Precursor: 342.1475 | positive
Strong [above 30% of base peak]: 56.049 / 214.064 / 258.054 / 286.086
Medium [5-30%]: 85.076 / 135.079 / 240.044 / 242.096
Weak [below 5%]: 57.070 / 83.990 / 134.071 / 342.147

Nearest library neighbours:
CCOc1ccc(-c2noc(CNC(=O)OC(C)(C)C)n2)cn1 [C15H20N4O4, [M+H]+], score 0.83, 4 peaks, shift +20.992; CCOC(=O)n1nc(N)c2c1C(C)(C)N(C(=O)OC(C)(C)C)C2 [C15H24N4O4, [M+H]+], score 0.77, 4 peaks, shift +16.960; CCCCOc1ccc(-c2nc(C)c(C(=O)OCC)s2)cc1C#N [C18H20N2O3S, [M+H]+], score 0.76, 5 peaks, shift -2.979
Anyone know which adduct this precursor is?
[M+H]+
Formula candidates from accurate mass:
C18H19F4NO (-0.2 ppm), C9H24N7O3PS (+1.0 ppm), C18H20ClN5 (-1.5 ppm), C15H23N3O4S (-2.1 ppm), C13H17F2N7O2 (-2.8 ppm); 27 CHNOPSFCl formulas within 5 ppm
Identify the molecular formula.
C15H23N3O4S
Any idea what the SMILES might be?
CCOC(=O)c1csc(N2CCN(C(=O)OC(C)(C)C)CC2)n1
Instrument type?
Orbitrap ID-X, MSn scans merged into one pseudo-MS2
CE:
stepped or merged NCE 15/20/40/60
